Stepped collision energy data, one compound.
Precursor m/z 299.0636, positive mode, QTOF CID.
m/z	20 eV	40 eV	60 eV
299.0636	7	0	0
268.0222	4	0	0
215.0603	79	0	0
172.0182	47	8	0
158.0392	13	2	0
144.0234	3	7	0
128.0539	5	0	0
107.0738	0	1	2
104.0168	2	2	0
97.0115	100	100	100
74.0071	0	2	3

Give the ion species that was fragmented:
[M+H]+
Q: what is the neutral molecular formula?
C11H14N4O2S2
Translate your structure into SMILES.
CN(Cc1cccs1)C(=O)CSc1n[nH]c(=O)n1C
